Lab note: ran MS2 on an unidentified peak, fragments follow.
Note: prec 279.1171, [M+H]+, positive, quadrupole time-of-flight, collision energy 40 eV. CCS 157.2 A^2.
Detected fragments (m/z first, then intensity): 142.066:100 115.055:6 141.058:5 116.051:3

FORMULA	C14H18N2O2S
SMILES	CCCS(=O)(=O)N(C)Cc1cccc2cccnc12
